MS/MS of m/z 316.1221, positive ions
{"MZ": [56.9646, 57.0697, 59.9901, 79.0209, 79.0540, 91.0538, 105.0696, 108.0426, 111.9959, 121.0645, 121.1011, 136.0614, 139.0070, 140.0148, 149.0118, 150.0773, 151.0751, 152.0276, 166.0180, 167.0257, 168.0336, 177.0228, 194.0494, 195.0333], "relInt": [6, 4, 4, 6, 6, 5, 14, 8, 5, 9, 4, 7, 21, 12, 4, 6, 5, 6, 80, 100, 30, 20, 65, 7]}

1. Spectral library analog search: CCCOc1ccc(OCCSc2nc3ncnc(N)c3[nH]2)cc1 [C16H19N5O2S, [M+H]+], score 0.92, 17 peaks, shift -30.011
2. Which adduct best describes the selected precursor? [M+H]+
3. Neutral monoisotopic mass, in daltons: 315.1154
4. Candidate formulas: C15H17N5OS (-1.8 ppm), C15H23ClNO2P (-2.1 ppm), C9H20Cl2FN7 (+2.2 ppm), C14H21NO5S (+2.5 ppm), C17H18ClN3O (+3.1 ppm); 18 CHNOPSFCl formulas within 5 ppm
5. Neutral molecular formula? C15H17N5OS
6. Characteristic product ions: 136.0614 = protonated adenine
7. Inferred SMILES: Cc1ccc(OCCSc2nc3ncnc(N)c3[nH]2)cc1C
8. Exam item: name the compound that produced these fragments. 8-{[2-(3,4-dimethylphenoxy)ethyl]sulfanyl}-9H-purin-6-ylamine
9. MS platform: Orbitrap ID-X
10. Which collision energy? 60% (normalized)
